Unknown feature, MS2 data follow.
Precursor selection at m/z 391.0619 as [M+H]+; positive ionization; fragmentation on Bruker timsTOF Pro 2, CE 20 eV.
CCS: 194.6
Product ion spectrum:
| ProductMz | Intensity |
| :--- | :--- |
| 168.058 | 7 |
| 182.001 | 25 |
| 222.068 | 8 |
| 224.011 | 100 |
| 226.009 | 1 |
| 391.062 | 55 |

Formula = C19H16Cl2N2O3
Smiles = c12cc(Cl)ccc1CCN(C(=O)CCn1c(=O)oc3cc(Cl)ccc31)C2
